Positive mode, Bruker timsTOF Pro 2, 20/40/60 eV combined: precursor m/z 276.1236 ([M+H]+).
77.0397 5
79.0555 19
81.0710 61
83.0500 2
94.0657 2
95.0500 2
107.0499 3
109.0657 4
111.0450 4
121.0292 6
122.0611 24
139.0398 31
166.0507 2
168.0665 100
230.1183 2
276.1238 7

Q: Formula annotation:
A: C15H17NO4
Q: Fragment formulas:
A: 168.0665 C8H10NO3+; 139.0398 C7H7O3+; 122.0611 C7H8NO+; 121.0292 C7H5O2+; 111.0450 C6H7O2+; 81.0710 C6H9+; 79.0555 C6H7+; 77.0397 C6H5+
Q: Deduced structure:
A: O=C(O)C1c2ccoc2CCN1C(=O)C1CC2CC2C1
